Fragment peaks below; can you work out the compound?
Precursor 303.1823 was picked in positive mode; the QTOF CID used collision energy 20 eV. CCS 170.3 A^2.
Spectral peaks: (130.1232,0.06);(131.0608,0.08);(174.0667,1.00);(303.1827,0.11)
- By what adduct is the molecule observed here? [M+H]+
- State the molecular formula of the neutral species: C16H22N4O2
- 2D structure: CCN(CC1CCOC1)C(=O)NCc1cn2ccccc2n1
- What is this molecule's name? 3-ethyl-1-({imidazo[1,2-a]pyridin-2-yl}methyl)-3-[(oxolan-3-yl)methyl]urea
